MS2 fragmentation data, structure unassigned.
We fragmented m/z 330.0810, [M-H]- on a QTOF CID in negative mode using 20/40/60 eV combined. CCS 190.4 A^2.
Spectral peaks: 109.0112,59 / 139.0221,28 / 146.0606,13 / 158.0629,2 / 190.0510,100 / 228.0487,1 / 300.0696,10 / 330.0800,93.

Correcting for [M-H]-, the parent compound comes out at 330.0810 + 1.0073 = 331.0883 Da.
Mass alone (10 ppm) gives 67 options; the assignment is C17H17NO4S, error +1.4 ppm, RDBE 10.
Main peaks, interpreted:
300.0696 C16H14NO3S-, loss of formaldehyde (CH2O)
190.0510 C10H8NO3-, loss of C7H8OS
146.0606 C9H8NO-, loss of C8H8O3S
139.0221 C7H7OS-, loss of C10H9NO3
109.0112 C6H5S-, loss of C11H11NO4
Substructures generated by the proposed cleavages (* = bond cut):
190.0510 *C(=O)Nc1ccc(CCC(=O)O)cc1
139.0221 *c1cc2c(s1)CCOC2
Assigned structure O=C(O)CCc1ccc(NC(=O)c2cc3c(s2)CCOC3)cc1; molecular formula C17H17NO4S.
